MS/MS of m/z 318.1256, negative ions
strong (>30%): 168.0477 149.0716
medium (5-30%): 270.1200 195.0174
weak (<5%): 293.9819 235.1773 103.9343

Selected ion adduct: [M-H]-. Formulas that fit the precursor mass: C12H17N9S (+0.4 ppm), C16H18FN3O3 (-1.1 ppm), C11H18F5N3O2 (+3.0 ppm), C9H24ClFN5O2P (-3.6 ppm), C16H21N3O2S (-8.1 ppm); 42 CHNOPSFCl formulas within 10 ppm. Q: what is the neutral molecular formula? C16H18FN3O3. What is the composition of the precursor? C16H17FN3O3-. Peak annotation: 168.0477 C8H7FNO2-; 149.0716 C8H9N2O-. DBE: 9. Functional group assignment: amide, methoxy, benzene ring, imidazole, aryl fluoride. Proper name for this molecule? 2-fluoro-3-methoxy-N-[3-(4-methyl-1H-imidazol-2-yl)oxolan-3-yl]benzamide. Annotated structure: C(=O)(NC1(c2nc(C)c[nH]2)CCOC1)c1cccc(OC)c1F. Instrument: Bruker timsTOF Pro 2. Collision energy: 20 eV. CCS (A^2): 193.3.
